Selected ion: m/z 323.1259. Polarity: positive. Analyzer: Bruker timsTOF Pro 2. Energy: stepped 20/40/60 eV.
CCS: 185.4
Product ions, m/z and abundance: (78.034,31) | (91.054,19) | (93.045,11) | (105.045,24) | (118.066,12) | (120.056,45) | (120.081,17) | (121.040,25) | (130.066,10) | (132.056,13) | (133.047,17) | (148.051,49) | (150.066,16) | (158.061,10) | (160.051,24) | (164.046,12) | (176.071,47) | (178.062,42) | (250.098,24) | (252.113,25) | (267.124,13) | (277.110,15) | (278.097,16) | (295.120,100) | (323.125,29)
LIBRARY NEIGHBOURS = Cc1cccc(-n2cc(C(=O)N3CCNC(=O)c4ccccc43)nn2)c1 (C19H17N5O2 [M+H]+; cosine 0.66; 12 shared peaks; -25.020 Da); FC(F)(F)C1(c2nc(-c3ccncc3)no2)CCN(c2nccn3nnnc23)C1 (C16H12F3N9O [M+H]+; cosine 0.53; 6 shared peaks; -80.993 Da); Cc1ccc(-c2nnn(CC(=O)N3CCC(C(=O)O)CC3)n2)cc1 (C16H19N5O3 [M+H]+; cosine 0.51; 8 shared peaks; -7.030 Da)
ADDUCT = [M+H]+
FORMULA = C16H14N6O2
FRAGMENTS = 148.051 C7H6N3O+, 120.056 C6H6N3+, 78.034 C5H4N+
SMILES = Cc1cccc(-n2cc(C(=O)Nc3cnccc3C(N)=O)nn2)c1
NAME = 3-[1-(3-methylphenyl)-1H-1,2,3-triazole-4-amido]pyridine-4-carboxamide
